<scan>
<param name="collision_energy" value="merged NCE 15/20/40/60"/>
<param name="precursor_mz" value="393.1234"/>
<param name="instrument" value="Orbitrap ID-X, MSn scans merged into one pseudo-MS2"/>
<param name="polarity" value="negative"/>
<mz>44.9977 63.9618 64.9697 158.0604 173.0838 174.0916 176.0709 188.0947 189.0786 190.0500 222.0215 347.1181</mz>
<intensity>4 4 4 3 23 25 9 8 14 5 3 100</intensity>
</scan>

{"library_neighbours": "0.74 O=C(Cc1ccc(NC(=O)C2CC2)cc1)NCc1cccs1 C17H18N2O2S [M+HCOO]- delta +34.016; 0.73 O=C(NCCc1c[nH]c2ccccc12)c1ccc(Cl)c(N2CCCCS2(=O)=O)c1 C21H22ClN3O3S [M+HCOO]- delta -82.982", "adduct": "[M+HCOO]-", "neutral_mass": "348.1256", "formula": "C16H20N4O3S", "fragments": "347.1181 C16H19N4O3S-, 174.0916 C11H12NO-, 64.9697 HO2S-, 63.9618 O2S-", "smiles": "C1(C)(C)CC(=O)Nc2ccc(S(=O)(=O)NCc3ccn(C)n3)cc21"}
